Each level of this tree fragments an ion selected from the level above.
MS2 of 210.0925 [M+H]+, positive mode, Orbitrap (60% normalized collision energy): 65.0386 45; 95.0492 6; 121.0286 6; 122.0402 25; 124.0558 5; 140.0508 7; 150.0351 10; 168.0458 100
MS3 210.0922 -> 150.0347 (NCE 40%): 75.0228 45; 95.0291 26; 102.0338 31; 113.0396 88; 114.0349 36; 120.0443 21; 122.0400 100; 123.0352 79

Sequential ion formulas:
C11H13FNO2+ -(C3H8O)-> C8H5FNO+
1. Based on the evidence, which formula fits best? C11H12FNO2
2. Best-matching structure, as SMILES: O=C(O)c1ccc(F)c(N2CCCC2)c1
